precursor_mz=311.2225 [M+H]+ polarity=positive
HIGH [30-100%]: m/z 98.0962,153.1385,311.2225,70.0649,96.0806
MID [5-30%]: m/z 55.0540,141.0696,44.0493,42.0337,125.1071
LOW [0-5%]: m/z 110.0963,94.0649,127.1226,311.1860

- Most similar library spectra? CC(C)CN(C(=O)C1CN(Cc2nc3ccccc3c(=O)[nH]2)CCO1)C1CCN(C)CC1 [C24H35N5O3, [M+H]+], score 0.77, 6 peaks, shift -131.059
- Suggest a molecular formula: C19H26N4
- What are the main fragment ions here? 153.1385 C9H17N2+; 125.1071 C7H13N2+; 98.0962 C6H12N+; 96.0806 C6H10N+; 70.0649 C4H8N+; 55.0540 C4H7+; 44.0493 C2H6N+; 42.0337 C2H4N+
- Which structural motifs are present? tertiary amine, benzene ring, piperidine, imidazole
- Report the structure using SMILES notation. CN1CCC(N2CC(n3c(C4CC4)nc4ccccc43)C2)CC1
- Which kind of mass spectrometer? Orbitrap ID-X
- Collision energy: merged NCE 20/30/60
